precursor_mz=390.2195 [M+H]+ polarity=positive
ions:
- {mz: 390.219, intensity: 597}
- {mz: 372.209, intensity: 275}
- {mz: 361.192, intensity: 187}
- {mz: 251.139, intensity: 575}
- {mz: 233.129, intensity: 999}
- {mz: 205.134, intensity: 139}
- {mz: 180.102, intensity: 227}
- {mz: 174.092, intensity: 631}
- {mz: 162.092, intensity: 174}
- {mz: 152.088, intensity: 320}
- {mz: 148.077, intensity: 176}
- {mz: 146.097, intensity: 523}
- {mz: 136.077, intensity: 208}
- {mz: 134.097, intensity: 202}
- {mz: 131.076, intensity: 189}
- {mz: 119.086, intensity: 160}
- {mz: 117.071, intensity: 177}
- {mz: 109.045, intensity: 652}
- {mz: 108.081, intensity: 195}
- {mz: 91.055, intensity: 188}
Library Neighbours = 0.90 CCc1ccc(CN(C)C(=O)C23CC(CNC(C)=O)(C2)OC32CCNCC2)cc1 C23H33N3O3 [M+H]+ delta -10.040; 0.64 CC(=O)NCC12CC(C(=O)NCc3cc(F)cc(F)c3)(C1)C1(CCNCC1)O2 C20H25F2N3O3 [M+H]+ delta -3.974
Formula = C21H28FN3O3
Fragments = 251.139 C13H19N2O3+; 233.129 C13H17N2O2+; 109.045 C7H6F+
Smiles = O1C2(CNC(C)=O)CC(C(=O)N(C)Cc3cccc(F)c3)(C2)C12CCNCC2
Instrument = Bruker timsTOF Pro 2
Collision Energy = stepped 20/40/60 eV
Ccs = 193.0
